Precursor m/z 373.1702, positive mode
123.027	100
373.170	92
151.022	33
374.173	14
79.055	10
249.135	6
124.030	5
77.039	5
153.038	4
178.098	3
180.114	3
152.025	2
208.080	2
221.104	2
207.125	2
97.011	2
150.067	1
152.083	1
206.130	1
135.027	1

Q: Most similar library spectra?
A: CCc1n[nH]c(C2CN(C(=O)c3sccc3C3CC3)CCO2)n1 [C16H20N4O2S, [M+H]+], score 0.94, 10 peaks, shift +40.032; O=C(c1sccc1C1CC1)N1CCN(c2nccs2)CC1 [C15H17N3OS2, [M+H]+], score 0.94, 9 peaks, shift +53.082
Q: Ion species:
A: [M+H]+
Q: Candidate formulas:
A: C24H21FN2O (-2.3 ppm), C19H24N4O2S (+2.5 ppm), C15H29FO7S (+3.0 ppm), C16H28ClF3N2S (+4.1 ppm), C14H24F4N4OS (+6.0 ppm); 82 CHNOPSFCl formulas within 10 ppm
Q: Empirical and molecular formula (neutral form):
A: C19H24N4O2S
Q: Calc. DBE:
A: 10
Q: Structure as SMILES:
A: CCOc1ccnc(N2CCCN(C(=O)c3sccc3C3CC3)CC2)n1
Q: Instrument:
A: Bruker timsTOF Pro 2
Q: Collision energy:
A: 20/40/60 eV combined
Q: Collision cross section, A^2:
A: 183.4
